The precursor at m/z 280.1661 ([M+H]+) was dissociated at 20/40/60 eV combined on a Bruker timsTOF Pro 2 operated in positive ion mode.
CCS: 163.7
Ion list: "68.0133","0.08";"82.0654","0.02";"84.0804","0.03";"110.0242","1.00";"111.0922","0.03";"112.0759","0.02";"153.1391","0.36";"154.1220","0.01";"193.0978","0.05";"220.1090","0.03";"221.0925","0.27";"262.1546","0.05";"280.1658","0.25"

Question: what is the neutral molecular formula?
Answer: C14H21N3O3
Question: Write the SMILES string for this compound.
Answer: CCCNC(=O)C1CCCN(C(=O)c2ncoc2C)C1
